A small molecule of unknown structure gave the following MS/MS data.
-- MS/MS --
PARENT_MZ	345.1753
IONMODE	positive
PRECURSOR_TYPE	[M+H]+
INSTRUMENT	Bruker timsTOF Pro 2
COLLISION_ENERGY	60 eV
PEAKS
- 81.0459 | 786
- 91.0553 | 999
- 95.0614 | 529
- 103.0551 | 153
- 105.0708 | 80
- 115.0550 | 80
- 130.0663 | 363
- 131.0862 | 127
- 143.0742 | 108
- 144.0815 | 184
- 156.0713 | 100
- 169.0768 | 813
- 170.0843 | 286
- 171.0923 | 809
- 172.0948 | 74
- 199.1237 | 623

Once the [M+H]+ adduct is accounted for, M = 345.1753 - 1.0073 = 344.1680 Da.
Accurate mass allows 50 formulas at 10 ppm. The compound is C18H24N4OS (+2.7 ppm, 9 rings plus double bonds).
What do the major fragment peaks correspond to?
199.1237 C13H15N2+, loss of C5H10N2OS
103.0551 C8H7+, loss of C10H18N4OS
95.0614 C5H7N2+, loss of C13H18N2OS
91.0553 C7H7+, loss of C11H18N4OS; benzyl/tropylium
81.0459 C4H5N2+, loss of C14H20N2OS
Possible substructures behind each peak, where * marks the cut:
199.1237 *Cc1nccn1CCCc1ccccc1
103.0551 *CCc1ccccc1
91.0553 *Cc1ccccc1
It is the C18H24N4OS compound drawn as O=C(NCc1nccn1CCCc1ccccc1)NCC1CSC1.
